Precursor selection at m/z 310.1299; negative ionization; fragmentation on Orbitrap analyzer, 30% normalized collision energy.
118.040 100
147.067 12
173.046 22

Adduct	[M-H]-
Formula	C16H17N5O2
Fragments	173.046 C8H5N4O-; 147.067 C7H7N4-; 118.040 C6H4N3-
Smiles	COc1ccc(CNC(=O)NCc2nnc3ccccn23)cc1
